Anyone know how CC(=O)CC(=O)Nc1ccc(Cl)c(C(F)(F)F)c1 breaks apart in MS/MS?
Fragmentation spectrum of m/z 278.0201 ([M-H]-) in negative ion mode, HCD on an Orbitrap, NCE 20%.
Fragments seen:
57.034:9[C3H5O-] 83.013:100[C4H3O2-] 193.998:45[C7H4ClF3N-] 278.020:14[C11H8ClF3NO2-]
